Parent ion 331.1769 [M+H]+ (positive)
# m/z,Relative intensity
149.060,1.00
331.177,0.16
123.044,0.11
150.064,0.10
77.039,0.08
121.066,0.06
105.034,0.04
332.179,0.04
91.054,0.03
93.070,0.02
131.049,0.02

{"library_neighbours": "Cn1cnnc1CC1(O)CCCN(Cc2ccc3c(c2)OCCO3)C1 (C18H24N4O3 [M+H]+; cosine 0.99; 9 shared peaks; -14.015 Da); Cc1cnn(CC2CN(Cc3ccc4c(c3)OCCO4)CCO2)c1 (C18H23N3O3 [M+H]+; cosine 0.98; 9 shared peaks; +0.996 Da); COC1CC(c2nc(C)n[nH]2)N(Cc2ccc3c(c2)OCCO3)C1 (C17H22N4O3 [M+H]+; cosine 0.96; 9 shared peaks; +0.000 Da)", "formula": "C17H22N4O3", "fragments": "149.060 C9H9O2+; 123.044 C7H7O2+; 77.039 C6H5+", "diagnostic_ions": "91.054 = benzyl/tropylium; 77.039 = phenyl", "smiles": "COC1CN(Cc2ccc3c(c2)OCCO3)CC1c1cn(C)nn1", "name": "4-[(3S,4S)-1-[(2,3-dihydro-1,4-benzodioxin-6-yl)methyl]-4-methoxypyrrolidin-3-yl]-1-methyl-1H-1,2,3-triazole", "instrument": "Bruker timsTOF Pro 2", "collision_energy": "stepped 20/40/60 eV", "ccs": "180.4"}
